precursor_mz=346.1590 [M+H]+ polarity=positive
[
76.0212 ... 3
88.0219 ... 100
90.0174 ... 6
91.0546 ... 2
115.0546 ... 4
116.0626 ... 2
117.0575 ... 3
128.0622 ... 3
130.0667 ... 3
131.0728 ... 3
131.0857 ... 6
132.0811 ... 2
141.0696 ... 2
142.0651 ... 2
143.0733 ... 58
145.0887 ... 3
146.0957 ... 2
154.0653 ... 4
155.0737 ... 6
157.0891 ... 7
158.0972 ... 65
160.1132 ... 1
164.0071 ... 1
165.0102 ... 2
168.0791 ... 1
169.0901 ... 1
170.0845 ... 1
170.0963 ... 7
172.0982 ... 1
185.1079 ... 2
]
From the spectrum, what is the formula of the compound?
C18H23N3O2S
Fragment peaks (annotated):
158.0972 C11H12N+, 157.0891 C11H11N+, 155.0737 C11H9N+, 154.0653 C11H8N+, 143.0733 C10H9N+, 115.0546 C9H7+, 88.0219 C3H6NS+
Determine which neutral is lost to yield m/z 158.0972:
C7H12N2O2S
Functional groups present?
amide, thioether, benzene ring, indole
Proposed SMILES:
C(Cc1c[nH]c2cc(C)ccc12)NC(=O)C1CSCN1C(=O)CC
Instrument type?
Bruker timsTOF Pro 2
Energy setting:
60 eV
CCS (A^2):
176.2
